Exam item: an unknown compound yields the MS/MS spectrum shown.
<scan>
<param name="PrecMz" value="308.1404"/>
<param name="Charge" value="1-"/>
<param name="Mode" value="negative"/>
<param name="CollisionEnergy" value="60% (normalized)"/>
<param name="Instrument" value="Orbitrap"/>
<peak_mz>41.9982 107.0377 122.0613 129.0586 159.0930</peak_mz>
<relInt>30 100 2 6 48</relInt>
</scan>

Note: [M-H]- assumed; M = 308.1404 + 1.0073 = 309.1477 Da.
Tolerance 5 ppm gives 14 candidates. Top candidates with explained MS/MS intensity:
C18H19N3O2 -0.2 ppm, 100%
C8H17F2N9O2 +1.1 ppm, 100%
C15H20FN3O3 -3.9 ppm, 100%
C11H16FN9O +4.8 ppm, 100%
Equal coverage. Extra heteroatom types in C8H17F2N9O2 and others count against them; C18H19N3O2 stands (-0.2 ppm, RDBE 11).
MS2 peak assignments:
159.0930 C10H11N2-, loss of C8H7NO2
129.0586 C9H7N-, loss of C9H11N2O2
107.0377 C6H5NO-, loss of C12H13N2O
41.9982 CNO-, loss of C17H18N2O; cyanate
Assign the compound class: Benzenoids > Benzene and substituted derivatives
We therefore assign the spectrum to COc1ccccc1NC(=O)NCCc1c[nH]c2ccccc12, a compound of formula C18H19N3O2.
